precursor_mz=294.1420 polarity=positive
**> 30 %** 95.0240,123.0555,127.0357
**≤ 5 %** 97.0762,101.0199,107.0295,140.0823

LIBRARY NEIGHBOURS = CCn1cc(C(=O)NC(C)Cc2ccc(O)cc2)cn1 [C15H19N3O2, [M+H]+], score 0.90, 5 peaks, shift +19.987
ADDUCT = [M+H]+
CANDIDATE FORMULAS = C15H17F2N3O (+2.6 ppm), C13H22F2NO2P (-3.1 ppm), C9H19F4N3O3 (-5.2 ppm); 21 CHNOPSFCl formulas within 10 ppm
FORMULA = C15H17F2N3O
FRAGMENTS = 127.0357 C7H5F2+, 123.0555 C6H7N2O+, 97.0762 C5H9N2+, 95.0240 C4H3N2O+
SMILES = CCn1cc(C(=O)NCC(C)c2ccc(F)c(F)c2)cn1
INSTRUMENT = Bruker timsTOF Pro 2
COLLISION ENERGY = 40 eV
CCS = 167.9
